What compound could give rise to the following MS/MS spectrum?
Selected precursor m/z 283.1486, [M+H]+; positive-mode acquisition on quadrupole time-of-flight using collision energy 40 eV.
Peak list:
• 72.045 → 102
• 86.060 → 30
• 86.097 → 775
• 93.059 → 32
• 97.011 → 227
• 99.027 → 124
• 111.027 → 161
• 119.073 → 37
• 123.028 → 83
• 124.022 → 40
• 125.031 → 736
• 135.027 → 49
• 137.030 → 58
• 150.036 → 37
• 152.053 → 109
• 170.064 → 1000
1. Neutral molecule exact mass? 282.1402
2. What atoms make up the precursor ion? C14H23N2O2S+
3. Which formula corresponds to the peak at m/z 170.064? C8H12NOS+
4. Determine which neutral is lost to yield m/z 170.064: C6H11NO
5. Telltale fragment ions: 86.097 = leucine/isoleucine immonium
6. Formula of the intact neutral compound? C14H22N2O2S
7. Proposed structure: CC(C)CC(N)C(=O)N1CCOC(c2cccs2)C1
8. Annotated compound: (2S)-2-amino-4-methyl-1-[2-(thiophen-2-yl)morpholin-4-yl]pentan-1-one
